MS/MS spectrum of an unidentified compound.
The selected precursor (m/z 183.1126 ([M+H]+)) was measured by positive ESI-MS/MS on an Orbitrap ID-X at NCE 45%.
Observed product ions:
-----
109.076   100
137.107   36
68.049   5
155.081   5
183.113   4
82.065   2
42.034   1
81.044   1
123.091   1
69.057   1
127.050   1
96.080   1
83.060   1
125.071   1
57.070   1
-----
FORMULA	C9H14N2O2
SMILES	n1(CC)nc(C)c(CC(=O)O)c1C
